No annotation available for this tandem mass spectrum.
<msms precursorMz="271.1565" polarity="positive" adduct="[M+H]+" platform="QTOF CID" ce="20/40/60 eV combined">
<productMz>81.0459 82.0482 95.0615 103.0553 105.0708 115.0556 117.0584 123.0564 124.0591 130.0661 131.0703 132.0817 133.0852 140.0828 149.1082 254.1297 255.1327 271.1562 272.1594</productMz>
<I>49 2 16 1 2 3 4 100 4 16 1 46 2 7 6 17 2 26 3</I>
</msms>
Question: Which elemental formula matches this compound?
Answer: C15H18N4O
Question: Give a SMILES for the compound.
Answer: C(Cc1ncc[nH]1)C(=O)N1Cc2ccccc2C(N)C1
